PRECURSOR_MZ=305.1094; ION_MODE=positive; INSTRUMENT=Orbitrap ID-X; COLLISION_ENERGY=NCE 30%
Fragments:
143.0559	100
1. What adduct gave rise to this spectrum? [M+H]+
2. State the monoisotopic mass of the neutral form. 304.1019
3. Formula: C10H16N4O7
4. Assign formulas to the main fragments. 143.0559 C4H7N4O2+
5. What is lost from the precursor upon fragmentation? C6H10O5 (an anhydrohexose) to 143.0559
6. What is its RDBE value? 5
7. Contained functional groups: alcohol; glycoside; pyrimidine
8. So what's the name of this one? Vicine
9. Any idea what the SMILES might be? c1(N)[nH]c(N)nc(=O)c1OC1OC(CO)C(O)C(O)C1O
10. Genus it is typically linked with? Vicia
